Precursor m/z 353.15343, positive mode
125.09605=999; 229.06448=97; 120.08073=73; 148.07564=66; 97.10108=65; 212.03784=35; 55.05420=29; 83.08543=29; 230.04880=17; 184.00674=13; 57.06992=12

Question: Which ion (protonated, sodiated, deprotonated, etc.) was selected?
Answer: [M+H]+
Question: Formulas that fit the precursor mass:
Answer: C25H20O2 (-0.5 ppm), C17H24N2O4S (+1.3 ppm), C12H19F3N6O3 (-2.6 ppm), C14H23ClF2N4O2 (-4.6 ppm); 34 CHNOPSFCl formulas within 5 ppm
Question: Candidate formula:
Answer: C17H24N2O4S
Question: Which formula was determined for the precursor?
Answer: C17H25N2O4S+
Question: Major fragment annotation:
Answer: 212.03784 C9H10NO3S+, 148.07564 C9H10NO+, 125.09605 C8H13O+, 120.08073 C8H10N+, 97.10108 C7H13+
Question: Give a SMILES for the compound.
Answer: C1(C)(C)C(C(=O)NS(=O)(=O)c2ccc(C(=O)N(C)C)cc2)C1(C)C
Question: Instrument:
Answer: Orbitrap ID-X
Question: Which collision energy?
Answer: NCE 30%
